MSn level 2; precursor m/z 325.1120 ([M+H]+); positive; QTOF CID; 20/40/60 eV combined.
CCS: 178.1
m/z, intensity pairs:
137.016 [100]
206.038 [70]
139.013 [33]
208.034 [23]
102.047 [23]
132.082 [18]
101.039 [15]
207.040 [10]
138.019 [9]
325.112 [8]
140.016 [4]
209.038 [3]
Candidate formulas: C16H18ClFN2O2 (+2.0 ppm), C14H23ClFO3P (-3.1 ppm), C12H11F3N8 (-3.6 ppm), C13H22ClFN2O2S (-8.4 ppm), C11H16ClF3N6 (-9.2 ppm); 62 CHNOPSFCl formulas within 10 ppm. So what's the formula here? C16H18ClFN2O2. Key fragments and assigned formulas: 132.082 C6H11FNO+. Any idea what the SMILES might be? C(O)C1CC(F)CN1Cc1nc(C)c(-c2ccc(Cl)cc2)o1.
